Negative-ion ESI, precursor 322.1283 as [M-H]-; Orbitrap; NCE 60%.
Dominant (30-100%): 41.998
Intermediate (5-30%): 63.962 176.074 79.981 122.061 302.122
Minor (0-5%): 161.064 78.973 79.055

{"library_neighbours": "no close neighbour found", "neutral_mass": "323.1367", "candidate_formulas": "C15H16F3N5 (-0.6 ppm), C11H22ClN5O4 (-1.4 ppm), C14H23F2NO3S (-3.4 ppm), C12H22F5NOS (+4.2 ppm), C12H17N7O4 (+4.3 ppm); 17 CHNOPSFCl formulas within 5 ppm", "formula": "C14H23F2NO3S", "precursor_ion": "C14H22F2NO3S-", "fragments": "176.074 C7H14NO2S-, 122.061 C7H8NO-, 79.981 H2NO2S-, 63.962 O2S-, 41.998 CNO-", "groups": "amide, sulfonamide", "smiles": "O=C(NS(=O)(=O)CC1CCCCC1)C1CCCC1C(F)F"}
